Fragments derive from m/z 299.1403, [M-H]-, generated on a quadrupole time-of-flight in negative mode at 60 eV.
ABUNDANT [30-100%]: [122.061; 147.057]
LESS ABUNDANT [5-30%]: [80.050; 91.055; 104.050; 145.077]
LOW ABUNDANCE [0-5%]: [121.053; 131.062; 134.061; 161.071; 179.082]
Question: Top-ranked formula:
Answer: C17H20N2O3
Question: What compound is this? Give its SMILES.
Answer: Cc1cc(C)c(C(=O)NCC(O)Cc2ccccc2)c(=O)[nH]1
